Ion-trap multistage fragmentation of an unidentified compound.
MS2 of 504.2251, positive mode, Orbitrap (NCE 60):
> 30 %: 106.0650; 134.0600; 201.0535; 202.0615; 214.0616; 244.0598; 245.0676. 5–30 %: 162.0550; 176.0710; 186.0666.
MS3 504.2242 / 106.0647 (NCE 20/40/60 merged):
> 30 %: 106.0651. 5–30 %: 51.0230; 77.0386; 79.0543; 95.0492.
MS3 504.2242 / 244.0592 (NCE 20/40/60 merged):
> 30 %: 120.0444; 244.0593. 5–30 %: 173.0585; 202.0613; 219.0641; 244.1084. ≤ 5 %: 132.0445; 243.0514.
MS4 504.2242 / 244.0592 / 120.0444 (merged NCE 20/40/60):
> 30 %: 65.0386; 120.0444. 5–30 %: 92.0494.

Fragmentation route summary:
C27H30N5O5+, minus C20H22N4O5 gives C7H8N+
What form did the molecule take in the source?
[M+H]+
Molecular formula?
C27H29N5O5
Connectivity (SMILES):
CCCn1c(=O)c2[nH]c(-c3ccc(OCC(=O)Nc4ccc(C(C)=O)cc4)cc3)nc2n(CCC)c1=O
